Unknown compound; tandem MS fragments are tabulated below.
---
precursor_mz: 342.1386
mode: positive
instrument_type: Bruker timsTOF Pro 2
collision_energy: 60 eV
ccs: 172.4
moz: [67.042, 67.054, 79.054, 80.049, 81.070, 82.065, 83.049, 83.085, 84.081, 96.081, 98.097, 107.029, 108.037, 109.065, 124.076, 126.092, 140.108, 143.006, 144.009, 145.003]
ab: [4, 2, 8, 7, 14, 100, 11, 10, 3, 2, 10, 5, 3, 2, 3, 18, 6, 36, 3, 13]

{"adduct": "[M+H]+", "neutral_mass": "341.1306", "precursor_ion": "C16H22ClFN3O2+", "fragments": "143.006 C7H5ClF+, 126.092 C7H12NO+, 82.065 C5H8N+", "formula": "C16H21ClFN3O2", "rdbe": "7", "groups": "amide, urea, benzene ring, piperidine, aryl fluoride, aryl chloride", "name": "N-[(4-chloro-2-fluorophenyl)methyl]-4-[(methylcarbamoyl)methyl]piperidine-1-carboxamide", "smiles": "CNC(=O)CC1CCN(C(=O)NCc2ccc(Cl)cc2F)CC1"}
